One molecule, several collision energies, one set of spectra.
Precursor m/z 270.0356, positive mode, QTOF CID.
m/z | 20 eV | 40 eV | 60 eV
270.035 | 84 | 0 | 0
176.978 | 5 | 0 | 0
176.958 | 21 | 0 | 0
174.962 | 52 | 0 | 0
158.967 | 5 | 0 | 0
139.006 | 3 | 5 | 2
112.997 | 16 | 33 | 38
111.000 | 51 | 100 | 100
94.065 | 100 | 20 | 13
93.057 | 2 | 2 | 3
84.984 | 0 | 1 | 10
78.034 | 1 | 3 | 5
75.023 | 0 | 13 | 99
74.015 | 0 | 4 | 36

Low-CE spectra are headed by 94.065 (C6H8N+); high-CE spectra are headed by 111.000 (C6H4Cl+).
adduct	[M+H-H2O]+
fragments	174.962 C6H4ClO2S+; 111.000 C6H4Cl+; 94.065 C6H8N+; 75.023 C6H3+; 74.015 C6H2+
formula	C12H14ClNO3S
smiles	O=S(=O)(c1cccc(Cl)c1)N1CC(O)C2(CC2)C1
